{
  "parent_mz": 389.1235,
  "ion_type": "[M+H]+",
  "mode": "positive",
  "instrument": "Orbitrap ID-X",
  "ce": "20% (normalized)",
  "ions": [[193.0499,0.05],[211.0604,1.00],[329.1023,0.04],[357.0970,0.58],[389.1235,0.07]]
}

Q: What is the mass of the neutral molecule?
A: 388.1158
Q: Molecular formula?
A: C20H20O8
Q: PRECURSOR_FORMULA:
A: C20H21O8+
Q: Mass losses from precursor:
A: CH4O (methanol) to 357.0970
Q: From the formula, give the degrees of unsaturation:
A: 11
Q: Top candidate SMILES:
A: CC=Cc1occ(C(=O)c2c(OC)cc(OC)cc2C(=O)OC)c(=O)c1OC
Q: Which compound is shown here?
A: 3-O-methylfunicone
Q: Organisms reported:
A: Talaromyces pinophilus
